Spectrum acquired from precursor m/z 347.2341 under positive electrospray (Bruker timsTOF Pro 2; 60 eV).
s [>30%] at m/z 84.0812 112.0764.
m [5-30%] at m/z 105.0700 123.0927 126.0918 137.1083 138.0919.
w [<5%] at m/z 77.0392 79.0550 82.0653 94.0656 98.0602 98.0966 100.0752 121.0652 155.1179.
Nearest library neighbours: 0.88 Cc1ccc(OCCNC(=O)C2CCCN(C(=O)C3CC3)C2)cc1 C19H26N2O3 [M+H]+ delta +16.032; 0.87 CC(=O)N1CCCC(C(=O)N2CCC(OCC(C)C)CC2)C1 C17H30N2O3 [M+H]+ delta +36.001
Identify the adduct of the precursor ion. [M+H]+
What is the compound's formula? C20H30N2O3
Key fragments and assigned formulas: 138.0919 C8H12NO+, 126.0918 C7H12NO+, 112.0764 C6H10NO+, 105.0700 C8H9+, 84.0812 C5H10N+
Which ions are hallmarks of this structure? 84.0812 = tetrahydropyridinium (piperidine type), 77.0392 = phenyl
SMILES: Cc1cccc(C)c1OCCNC(=O)C1CCCN(C(=O)C(C)C)C1
